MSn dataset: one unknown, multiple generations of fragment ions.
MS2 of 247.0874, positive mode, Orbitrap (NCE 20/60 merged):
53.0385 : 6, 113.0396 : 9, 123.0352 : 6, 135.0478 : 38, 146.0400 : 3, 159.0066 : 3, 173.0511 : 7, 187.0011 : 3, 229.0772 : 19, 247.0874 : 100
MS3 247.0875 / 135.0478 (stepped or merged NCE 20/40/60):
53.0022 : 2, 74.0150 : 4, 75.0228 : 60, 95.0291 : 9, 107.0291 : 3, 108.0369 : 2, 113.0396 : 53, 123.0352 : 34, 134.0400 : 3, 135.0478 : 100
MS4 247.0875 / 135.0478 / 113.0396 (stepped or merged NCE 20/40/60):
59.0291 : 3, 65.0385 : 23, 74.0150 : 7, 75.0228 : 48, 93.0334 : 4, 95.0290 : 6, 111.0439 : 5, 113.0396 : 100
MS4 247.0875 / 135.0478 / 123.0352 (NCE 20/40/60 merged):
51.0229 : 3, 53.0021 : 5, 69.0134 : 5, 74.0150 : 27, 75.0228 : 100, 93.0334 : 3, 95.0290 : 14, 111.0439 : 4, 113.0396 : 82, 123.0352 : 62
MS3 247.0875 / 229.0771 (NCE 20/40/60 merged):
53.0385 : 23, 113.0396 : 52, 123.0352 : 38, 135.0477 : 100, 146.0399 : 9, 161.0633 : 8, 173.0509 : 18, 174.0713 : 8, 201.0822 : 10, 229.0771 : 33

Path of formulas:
C13H12FN2O2+, minus H2O gives C13H10FN2O+
1. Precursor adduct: [M+H]+
2. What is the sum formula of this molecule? C13H11FN2O2
3. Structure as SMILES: O=C(O)c1nn(-c2cccc(F)c2)c2c1CCC2
